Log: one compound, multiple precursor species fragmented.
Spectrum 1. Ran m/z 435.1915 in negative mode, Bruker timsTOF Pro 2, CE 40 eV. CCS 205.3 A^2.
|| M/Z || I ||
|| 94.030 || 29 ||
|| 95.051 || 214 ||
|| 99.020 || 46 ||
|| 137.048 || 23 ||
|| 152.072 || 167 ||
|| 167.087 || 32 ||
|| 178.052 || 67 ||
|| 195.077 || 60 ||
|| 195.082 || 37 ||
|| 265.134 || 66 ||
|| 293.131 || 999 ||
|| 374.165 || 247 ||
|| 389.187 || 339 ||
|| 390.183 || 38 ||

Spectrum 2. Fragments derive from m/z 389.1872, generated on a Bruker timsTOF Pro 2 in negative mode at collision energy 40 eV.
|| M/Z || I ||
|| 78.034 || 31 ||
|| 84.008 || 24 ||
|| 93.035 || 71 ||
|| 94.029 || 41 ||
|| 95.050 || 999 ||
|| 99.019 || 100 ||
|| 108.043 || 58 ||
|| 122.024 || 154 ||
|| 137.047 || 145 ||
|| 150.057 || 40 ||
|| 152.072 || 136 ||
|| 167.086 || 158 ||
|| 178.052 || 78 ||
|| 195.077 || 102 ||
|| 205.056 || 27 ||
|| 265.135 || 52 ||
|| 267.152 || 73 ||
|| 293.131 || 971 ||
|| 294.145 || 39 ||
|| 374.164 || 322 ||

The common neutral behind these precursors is 390.1933 from 435.1915 as [M+HCOO]-, 390.1945 from 389.1872 as [M-H]-.
Molecular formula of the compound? C24H26N2O3. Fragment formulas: from the [M-H]- precursor, 374.164 C23H22N2O3-, 293.131 C18H17N2O2-, 167.086 C13H11-, 122.024 C6H4NO2-, 95.050 C6H7O-. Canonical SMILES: Cc1cc(C(=O)NCC(=O)NCCC(c2ccccc2)c2ccccc2)c(C)o1. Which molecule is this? 2-[(2,5-dimethylfuran-3-yl)formamido]-N-(3,3-diphenylpropyl)acetamide.
